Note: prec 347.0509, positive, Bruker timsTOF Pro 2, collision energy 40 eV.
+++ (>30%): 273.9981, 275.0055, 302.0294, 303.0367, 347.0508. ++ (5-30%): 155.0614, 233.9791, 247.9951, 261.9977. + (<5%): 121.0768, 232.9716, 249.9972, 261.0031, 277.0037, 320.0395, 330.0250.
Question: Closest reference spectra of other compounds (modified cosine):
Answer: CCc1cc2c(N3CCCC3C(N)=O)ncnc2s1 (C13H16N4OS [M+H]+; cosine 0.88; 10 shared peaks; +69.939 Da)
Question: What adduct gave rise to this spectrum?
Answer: [M+H]+
Question: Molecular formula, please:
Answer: C15H15BrN4O
Question: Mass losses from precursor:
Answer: CH3NO (formamide (or NH3 + CO)) to 302.0294
Question: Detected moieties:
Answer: amide; benzene ring; pyrrolidine; pyrimidine; aryl bromide
Question: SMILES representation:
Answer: NC(=O)C1CCCN1c1ccnc(-c2ccc(Br)cc2)n1
